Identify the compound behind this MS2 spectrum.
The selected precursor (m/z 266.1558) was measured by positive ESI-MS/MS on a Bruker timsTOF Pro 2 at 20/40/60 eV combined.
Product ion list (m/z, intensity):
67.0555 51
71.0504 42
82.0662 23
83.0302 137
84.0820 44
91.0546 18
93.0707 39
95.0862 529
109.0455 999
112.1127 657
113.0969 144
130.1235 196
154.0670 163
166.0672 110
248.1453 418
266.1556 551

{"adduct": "[M+H]+", "formula": "C15H20FNO2", "smiles": "c1cc(F)cc(CC(=O)N2CCCC2(CC)CO)c1"}
